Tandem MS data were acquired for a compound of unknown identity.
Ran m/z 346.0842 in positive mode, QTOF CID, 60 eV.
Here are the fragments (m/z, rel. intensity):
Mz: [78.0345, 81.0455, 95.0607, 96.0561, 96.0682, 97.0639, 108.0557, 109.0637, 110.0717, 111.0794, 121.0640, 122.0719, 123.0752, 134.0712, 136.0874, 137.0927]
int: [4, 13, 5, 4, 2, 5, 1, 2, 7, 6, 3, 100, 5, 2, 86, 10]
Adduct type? [M+H]+. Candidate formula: C14H14F3N3O2S. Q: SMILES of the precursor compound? c1ccc(S(=O)(=O)Cc2nnc(C3CC3)n2C)cc1C(F)(F)F.
